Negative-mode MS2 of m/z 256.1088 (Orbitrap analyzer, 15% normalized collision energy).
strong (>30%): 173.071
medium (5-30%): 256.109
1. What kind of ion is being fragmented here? [M-H]-
2. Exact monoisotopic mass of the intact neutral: 257.1164
3. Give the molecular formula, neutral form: C14H15N3O2
4. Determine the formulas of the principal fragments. 173.071 C10H9N2O-
5. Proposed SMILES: O=C(Nc1ccc2ccc(=O)n(C)c2c1)NC1CC1
